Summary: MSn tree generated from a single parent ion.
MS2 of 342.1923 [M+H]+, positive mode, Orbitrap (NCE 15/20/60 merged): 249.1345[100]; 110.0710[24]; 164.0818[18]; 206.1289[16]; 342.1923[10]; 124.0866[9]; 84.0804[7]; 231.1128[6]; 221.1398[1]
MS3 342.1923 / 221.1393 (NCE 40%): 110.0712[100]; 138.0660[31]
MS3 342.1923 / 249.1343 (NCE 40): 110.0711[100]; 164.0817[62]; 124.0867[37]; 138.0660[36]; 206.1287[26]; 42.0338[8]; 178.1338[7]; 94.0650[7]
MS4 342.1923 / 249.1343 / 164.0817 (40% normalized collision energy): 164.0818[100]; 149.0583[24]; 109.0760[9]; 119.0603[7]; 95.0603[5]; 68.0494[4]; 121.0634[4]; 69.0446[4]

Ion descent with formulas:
C18H24N5O2+, minus C7H7NO gives C11H17N4O+
C18H24N5O2+, minus C6H7N gives C12H17N4O2+, minus C4H7NO gives C8H10N3O+
Question: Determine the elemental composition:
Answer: C18H23N5O2
Question: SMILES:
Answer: CN(C(=O)C1CCCN(C(=O)Nc2ccccc2)C1)c1cnn(C)c1
